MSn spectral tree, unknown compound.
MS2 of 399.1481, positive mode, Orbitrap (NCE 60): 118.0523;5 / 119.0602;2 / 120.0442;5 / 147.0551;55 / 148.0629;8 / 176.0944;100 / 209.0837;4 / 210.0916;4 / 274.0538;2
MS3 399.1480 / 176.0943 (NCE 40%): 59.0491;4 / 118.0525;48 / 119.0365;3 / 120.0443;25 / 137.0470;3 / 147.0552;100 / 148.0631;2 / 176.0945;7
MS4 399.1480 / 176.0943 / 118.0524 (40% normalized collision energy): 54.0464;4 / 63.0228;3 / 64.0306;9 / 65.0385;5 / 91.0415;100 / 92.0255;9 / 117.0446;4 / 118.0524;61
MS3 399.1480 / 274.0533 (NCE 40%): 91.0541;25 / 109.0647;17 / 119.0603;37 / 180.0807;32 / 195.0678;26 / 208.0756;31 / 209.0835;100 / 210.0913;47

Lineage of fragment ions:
C20H23N4O3S+, minus C10H11N2O2S gives C10H12N2O+, minus C3H6O gives C7H6N2+
C20H23N4O3S+, minus C6H11N3 gives C14H12NO3S+
What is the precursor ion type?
[M+H]+
Q: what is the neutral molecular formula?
C20H22N4O3S
Elucidated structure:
Cc1ccc(S(=O)(=O)Nc2ccccc2C(=O)NCCCn2ccnc2)cc1
Compound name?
N-[3-(1H-imidazol-1-yl)propyl]-2-{[(4-methylphenyl)sulfonyl]amino}benzamide
